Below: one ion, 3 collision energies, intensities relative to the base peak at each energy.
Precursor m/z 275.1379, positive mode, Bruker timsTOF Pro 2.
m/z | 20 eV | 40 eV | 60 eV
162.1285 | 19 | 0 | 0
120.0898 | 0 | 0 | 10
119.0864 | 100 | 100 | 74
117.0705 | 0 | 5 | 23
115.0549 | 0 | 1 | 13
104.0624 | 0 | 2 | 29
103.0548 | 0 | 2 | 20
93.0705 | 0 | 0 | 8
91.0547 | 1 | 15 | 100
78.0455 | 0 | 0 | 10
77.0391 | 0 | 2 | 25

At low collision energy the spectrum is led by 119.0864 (C9H11+); at high energy, 91.0547 (C7H7+) takes over.
Adduct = [M+H]+
Formula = C15H18N2O3
Smiles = Cc1ccc(C)c(CN(C)Cc2nc(C(=O)O)co2)c1
Name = 2-({[(2,5-dimethylphenyl)methyl](methyl)amino}methyl)-1,3-oxazole-4-carboxylic acid
